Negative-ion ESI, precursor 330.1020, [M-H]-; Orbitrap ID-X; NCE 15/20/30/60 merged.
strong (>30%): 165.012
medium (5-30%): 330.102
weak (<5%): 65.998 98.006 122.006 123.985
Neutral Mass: 331.1103
Formula: C15H17N5O2S
Precursor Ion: C15H16N5O2S-
Smiles: CCn1nccc1C(=O)NCCn1c(C)nc2sccc2c1=O
